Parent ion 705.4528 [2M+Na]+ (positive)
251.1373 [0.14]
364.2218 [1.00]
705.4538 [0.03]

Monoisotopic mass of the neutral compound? 341.2315
Proposed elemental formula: C17H31N3O4
Which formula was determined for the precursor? C34H62N6NaO8+
Interpreted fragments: 364.2218 C17H31N3NaO4+, 251.1373 C11H20N2NaO3+
Functional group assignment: carboxylic acid; amide; urea; piperidine
Proposed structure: C1CC(C(=O)NC(C(=O)O)C(C)(C)C)CN(C(=O)N(CC)CC)C1
What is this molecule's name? (2S)-2-{[1-(diethylcarbamoyl)piperidin-3-yl]formamido}-3,3-dimethylbutanoic acid
Instrument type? Bruker timsTOF Pro 2
Collision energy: 20/40/60 eV combined
CCS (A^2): 260.0
